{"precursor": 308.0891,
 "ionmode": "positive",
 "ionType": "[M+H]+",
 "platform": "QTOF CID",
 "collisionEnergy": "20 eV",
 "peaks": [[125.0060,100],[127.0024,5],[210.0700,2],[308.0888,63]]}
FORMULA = C14H17N3OS2
SMILES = Cc1csc(N2CCN(C(=O)c3sccc3C)CC2)n1
